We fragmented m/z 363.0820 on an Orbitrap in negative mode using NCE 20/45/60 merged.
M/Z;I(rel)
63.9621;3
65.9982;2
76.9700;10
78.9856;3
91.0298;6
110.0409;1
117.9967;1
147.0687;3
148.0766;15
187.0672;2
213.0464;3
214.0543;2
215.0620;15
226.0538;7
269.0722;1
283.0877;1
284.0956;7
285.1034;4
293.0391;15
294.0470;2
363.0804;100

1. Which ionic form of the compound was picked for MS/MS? [M-H]-
2. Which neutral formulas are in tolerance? C17H17FN2O4S (-0.1 ppm), C9H19ClF2N6O3S (-0.9 ppm), C18H10F2N6O (+2.4 ppm), C12H26ClO6PS (+4.5 ppm), C17H20ClF3OS (+4.7 ppm); 71 CHNOPSFCl formulas within 5 ppm
3. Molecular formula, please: C17H17FN2O4S
4. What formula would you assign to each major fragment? 285.1034 C16H14FN2O2-; 284.0956 C16H13FN2O2-; 226.0538 C10H12NO3S-; 213.0464 C12H6FN2O-; 148.0766 C9H10NO-; 147.0687 C9H9NO-; 78.9856 CH3O2S-; 76.9700 CHO2S-
5. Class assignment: Benzoxazines / Benzoxazinones
6. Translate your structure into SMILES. CC1(C)Oc2cc(NS(C)(=O)=O)ccc2N(c2ccc(F)cc2)C1=O
